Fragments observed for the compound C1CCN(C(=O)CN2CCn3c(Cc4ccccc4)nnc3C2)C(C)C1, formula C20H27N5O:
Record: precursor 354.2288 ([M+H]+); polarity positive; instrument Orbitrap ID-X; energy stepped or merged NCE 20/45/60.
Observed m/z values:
strong (>30%): 227.129 [C13H15N4+] 354.229 [C20H28N5O+]
medium (5-30%): 56.049 [C3H6N+] 91.054 [C7H7+] 190.098 199.123 213.114 [C12H13N4+] 214.122
